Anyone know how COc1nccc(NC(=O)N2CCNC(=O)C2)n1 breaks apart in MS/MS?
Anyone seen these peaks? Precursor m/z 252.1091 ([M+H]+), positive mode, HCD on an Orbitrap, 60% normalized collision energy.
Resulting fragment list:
Ion m/z, Abundance
108.0554, 100.0
99.0550, 58.9
152.0454, 54.5
56.0493, 34.3
109.0394, 32.7
70.0285, 15.6
81.0444, 14.8
66.0336, 13.5
